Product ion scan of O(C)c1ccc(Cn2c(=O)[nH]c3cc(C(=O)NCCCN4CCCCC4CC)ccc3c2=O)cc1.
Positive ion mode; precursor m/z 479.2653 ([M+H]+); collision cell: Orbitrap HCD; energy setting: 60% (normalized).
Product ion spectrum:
strong (>30%): 121.064 [C8H9O+] 309.087 [C17H13N2O4+]
medium (5-30%): 114.127 [C7H16N+] 203.045 [C10H7N2O3+] 281.092 [C16H13N2O3+] 366.145 [C20H20N3O4+]
weak (<5%): 201.029 [C10H5N2O3+]
